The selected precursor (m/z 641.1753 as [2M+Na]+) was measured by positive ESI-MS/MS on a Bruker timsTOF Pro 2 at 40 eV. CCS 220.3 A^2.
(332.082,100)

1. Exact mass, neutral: 309.0925
2. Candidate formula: C14H13F2N3O3
3. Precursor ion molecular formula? C28H26F4N6NaO6+
